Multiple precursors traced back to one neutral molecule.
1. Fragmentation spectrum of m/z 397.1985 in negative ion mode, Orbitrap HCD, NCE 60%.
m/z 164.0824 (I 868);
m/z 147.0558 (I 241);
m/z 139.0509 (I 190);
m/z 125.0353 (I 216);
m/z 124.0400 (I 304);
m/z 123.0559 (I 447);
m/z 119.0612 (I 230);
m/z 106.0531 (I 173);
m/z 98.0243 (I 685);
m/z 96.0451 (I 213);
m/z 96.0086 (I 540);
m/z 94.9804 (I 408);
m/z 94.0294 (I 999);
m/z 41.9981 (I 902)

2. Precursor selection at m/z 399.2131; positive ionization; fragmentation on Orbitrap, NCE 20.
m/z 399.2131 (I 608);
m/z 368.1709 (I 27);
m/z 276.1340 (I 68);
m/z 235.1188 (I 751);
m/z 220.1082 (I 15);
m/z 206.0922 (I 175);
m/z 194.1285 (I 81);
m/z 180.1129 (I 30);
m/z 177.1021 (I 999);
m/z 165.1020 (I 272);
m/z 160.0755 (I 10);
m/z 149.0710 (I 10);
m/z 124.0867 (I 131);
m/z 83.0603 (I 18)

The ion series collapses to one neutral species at 398.2058 from 397.1985 as [M-H]-; 398.2058 from 399.2131 as [M+H]+.
Which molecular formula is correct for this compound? C20H26N6O3. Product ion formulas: from the [M+H]+ precursor, 235.1188 C11H15N4O2+; 206.0922 C10H12N3O2+; 177.1021 C10H13N2O+; 165.1020 C9H13N2O+; 124.0867 C6H10N3+. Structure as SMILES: CN1C(=O)CC(C(=O)NCc2cccnc2N2CCOCC2)C1c1nccn1C.
